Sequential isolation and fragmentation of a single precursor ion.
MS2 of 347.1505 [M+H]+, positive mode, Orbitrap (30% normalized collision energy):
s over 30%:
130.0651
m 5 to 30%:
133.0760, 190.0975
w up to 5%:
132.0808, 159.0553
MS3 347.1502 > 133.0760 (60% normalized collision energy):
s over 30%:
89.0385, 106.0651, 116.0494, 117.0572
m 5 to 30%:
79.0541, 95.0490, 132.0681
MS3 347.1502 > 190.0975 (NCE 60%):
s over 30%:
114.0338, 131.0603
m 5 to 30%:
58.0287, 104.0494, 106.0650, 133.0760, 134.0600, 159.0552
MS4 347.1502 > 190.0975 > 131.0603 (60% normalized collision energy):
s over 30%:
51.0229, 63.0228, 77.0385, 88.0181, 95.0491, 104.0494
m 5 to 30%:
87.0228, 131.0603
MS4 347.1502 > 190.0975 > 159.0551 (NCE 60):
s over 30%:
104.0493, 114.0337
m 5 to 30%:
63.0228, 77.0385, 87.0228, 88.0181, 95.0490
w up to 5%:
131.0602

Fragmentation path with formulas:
C20H19N4O2+ -(C12H10N2O2)-> C8H9N2+
C20H19N4O2+ -(C10H7NO)-> C10H12N3O+ -(C2H5NO)-> C8H7N2+
C20H19N4O2+ -(C10H7NO)-> C10H12N3O+ -(CH5N)-> C9H7N2O+
Formula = C20H18N4O2
Smiles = CNC(=O)c1cc2cc(NC(=O)Cc3c[nH]c4ccccc34)ccc2[nH]1
